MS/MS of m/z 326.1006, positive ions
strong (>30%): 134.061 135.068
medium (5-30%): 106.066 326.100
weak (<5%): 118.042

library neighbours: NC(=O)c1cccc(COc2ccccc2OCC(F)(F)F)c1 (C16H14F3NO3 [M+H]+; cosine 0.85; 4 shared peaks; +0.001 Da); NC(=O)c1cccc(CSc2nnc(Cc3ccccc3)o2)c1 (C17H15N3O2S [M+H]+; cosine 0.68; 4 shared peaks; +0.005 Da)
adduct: [M+H]+
formula: C16H14F3NO3
precursor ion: C16H15F3NO3+
smiles: NC(=O)c1ccc(COc2ccccc2OCC(F)(F)F)cc1
instrument: Bruker timsTOF Pro 2
collision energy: 20 eV
ccs: 174.2
